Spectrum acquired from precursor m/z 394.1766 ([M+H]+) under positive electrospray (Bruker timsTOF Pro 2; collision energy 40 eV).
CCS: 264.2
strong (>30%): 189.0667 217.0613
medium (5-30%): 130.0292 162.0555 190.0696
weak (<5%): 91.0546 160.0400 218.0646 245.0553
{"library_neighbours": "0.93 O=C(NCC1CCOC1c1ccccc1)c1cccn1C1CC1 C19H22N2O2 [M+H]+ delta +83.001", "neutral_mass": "393.1689", "candidate_formulas": "C22H23N3O4 (+1.2 ppm), C13H22F3N9S (+5.7 ppm), C15H28N3O7P (+7.2 ppm), C12H27N9O2S2 (-9.1 ppm); 99 CHNOPSFCl formulas within 10 ppm", "formula": "C22H23N3O4", "fragments": "217.0613 C11H9N2O3+, 189.0667 C10H9N2O2+, 130.0292 C8H4NO+", "diagnostic_ions": "91.0546 = benzyl/tropylium", "name": "methyl 4-oxo-3-{[(4-phenylbutan-2-yl)carbamoyl]methyl}-3,4-dihydrophthalazine-1-carboxylate", "smiles": "COC(=O)c1nn(CC(=O)NC(C)CCc2ccccc2)c(=O)c2ccccc12"}
